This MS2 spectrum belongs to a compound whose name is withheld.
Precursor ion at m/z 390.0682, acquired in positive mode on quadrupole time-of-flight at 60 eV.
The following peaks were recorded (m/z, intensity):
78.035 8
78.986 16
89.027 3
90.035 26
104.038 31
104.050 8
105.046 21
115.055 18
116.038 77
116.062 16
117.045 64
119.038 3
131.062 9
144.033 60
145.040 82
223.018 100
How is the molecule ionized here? [M+H]+. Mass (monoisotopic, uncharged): 389.0601. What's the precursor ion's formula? C18H17ClN3O3S+. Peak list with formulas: 145.040 C8H5N2O+, 117.045 C7H5N2+, 116.038 C7H4N2+. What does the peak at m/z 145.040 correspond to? C8H5N2O+. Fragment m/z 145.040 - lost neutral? C10H12ClNO2S. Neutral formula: C18H16ClN3O3S. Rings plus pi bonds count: 12. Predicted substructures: amide; benzene ring; pyridine; imidazole; aryl chloride. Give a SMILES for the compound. c1(C(=O)NC2(c3cccc(Cl)c3)CC2)nc(S(C)(=O)=O)n2ccccc12. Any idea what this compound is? N-[1-(3-chlorophenyl)cyclopropyl]-3-methanesulfonylimidazo[1,5-a]pyridine-1-carboxamide.
